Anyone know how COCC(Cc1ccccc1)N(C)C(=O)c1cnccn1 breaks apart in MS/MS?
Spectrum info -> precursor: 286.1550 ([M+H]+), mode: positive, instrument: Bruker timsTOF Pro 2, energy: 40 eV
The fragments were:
79.0295 28
91.0550 100
107.0247 7
115.0549 27
117.0708 87
120.0564 20
146.0972 3
163.0742 3
254.1293 4
